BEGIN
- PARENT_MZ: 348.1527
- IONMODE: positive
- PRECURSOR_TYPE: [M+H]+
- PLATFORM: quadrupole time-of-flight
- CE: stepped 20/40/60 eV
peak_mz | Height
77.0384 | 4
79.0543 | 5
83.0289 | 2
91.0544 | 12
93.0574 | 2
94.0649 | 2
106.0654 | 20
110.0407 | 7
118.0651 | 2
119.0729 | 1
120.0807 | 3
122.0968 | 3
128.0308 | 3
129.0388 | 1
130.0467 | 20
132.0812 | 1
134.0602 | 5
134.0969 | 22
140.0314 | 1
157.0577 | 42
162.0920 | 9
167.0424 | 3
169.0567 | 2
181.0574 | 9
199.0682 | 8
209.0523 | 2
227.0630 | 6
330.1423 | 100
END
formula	C18H19F2N3O2
fragments	330.1423 C18H18F2N3O+, 199.0682 C9H9F2N2O+, 181.0574 C9H7F2N2+, 157.0577 C7H7F2N2+, 134.0969 C9H12N+, 130.0467 C6H6F2N+, 106.0654 C7H8N+, 91.0544 C7H7+
smiles	CCN(C(=O)CNc1cc(F)c(F)cc1NC(C)=O)c1ccccc1
